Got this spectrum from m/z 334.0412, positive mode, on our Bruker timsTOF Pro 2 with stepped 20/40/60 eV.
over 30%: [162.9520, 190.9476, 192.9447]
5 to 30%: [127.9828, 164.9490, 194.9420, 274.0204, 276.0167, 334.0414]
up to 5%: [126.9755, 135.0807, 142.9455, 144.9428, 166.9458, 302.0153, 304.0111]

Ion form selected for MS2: [M+H]+. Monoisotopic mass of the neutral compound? 333.0335. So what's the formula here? C14H14Cl2FNO3. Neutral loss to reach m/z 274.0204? C2H4O2. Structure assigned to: methyl 1-(2,4-dichloro-5-fluorobenzoyl)piperidine-4-carboxylate. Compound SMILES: C1CN(C(=O)c2cc(F)c(Cl)cc2Cl)CCC1C(=O)OC.
